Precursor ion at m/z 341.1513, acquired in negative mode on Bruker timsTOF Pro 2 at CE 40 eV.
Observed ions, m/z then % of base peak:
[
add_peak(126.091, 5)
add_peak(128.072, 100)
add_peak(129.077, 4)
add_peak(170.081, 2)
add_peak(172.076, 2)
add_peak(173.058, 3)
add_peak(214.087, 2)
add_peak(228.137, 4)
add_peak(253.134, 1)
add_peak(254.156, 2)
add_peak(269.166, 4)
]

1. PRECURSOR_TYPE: [M-H]-
2. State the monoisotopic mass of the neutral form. 342.1580
3. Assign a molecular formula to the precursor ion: C19H21N2O4-
4. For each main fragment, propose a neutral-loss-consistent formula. 269.166 C17H21N2O-, 128.072 C6H10NO2-, 126.091 C7H12NO-
5. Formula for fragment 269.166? C17H21N2O-
6. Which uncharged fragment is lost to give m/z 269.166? C2O3
7. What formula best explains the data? C19H22N2O4
8. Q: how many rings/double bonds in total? 10
9. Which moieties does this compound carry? carboxylic acid; amide; benzene ring
10. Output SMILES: CC(=O)N1C=Cc2ccccc2C1CC(=O)NC1(C(=O)O)CCCC1
